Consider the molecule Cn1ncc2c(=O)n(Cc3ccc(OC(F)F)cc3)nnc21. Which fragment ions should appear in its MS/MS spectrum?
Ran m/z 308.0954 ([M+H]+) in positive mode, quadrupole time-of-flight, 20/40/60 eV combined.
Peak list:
s (> 30 %) | 157.047 / 107.050
m (5–30 %) | 77.039
